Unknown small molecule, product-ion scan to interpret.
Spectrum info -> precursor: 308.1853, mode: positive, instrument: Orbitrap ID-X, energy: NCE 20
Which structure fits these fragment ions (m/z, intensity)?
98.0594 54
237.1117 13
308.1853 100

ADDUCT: [M+H]+
FORMULA: C17H25NO4
SMILES: O(CC)c1c(OCC)cc(C(=O)N2CCCC2)cc1OCC
